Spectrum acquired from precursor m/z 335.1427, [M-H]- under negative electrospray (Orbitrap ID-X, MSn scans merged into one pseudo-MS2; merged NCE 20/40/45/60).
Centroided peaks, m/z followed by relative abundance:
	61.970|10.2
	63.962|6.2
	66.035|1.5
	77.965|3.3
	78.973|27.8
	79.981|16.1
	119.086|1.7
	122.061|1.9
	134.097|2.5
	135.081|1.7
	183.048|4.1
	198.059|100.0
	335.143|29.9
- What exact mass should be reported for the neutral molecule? 336.1508
- Which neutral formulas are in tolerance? C12H25ClN6OS (+0.2 ppm), C10H21FN8O2S (+2.2 ppm), C17H24N2O3S (-2.3 ppm), C15H18F2N6O (-3.1 ppm), C15H23F3N2OS (+4.9 ppm); 26 CHNOPSFCl formulas within 5 ppm
- Elemental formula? C17H24N2O3S
- Major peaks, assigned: 198.059 C9H12NO2S-; 79.981 H2NO2S-; 78.973 HNO2S-
- Which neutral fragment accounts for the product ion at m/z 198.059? C8H11NO
- Identify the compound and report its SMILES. Cc1cc(C)c(S(=O)(=O)NCCC(O)c2cccn2C)cc1C
